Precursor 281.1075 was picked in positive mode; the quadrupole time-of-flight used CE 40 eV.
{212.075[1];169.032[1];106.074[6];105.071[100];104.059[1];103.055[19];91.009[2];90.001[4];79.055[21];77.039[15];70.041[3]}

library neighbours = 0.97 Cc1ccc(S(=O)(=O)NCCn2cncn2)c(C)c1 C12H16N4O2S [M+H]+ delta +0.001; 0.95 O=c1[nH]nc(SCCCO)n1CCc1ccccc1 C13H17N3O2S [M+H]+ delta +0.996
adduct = [M+H]+
candidate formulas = C12H16N4O2S (+3.0 ppm), C9H15ClF2N6 (-4.5 ppm), C8H16N4O7 (-6.0 ppm), C9H14F2N4O4 (+6.8 ppm), C16H18ClFO (-10.0 ppm); 31 CHNOPSFCl formulas within 10 ppm
formula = C12H16N4O2S
fragments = 105.071 C8H9+; 103.055 C8H7+; 90.001 C2H4NOS+; 79.055 C6H7+; 77.039 C6H5+
diagnostic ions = 77.039 = phenyl
smiles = CCc1ccccc1S(=O)(=O)NCCn1cnnc1
